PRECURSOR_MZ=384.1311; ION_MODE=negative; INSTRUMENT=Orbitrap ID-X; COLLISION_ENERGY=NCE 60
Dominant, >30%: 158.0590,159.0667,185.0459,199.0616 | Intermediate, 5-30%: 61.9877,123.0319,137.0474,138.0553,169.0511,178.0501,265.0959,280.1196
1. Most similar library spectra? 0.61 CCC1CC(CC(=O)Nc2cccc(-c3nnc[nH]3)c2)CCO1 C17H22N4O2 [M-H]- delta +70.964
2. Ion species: [M+HCOO]-
3. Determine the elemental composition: C17H17N5O3
4. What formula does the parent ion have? C18H18N5O5-
5. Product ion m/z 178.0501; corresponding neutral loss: C9H10N4O2
6. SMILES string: COc1cn(CC(=O)Nc2cccc(-c3ncn[nH]3)c2)c(C)cc1=O
